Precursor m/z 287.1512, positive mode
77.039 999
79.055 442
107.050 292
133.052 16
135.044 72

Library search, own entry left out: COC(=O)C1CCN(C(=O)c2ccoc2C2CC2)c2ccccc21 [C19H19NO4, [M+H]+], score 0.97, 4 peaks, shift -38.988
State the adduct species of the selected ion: [M+H]+
Monoisotopic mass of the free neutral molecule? 286.1430
What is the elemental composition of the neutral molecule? C15H18N4O2
Fragment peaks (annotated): 107.050 C7H7O+, 79.055 C6H7+, 77.039 C6H5+
Assign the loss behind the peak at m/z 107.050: C8H12N4O
Structure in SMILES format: O=C(c1ccoc1C1CC1)N1CCCC1Cn1cncn1
Which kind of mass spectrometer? Bruker timsTOF Pro 2
Energy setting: 60 eV
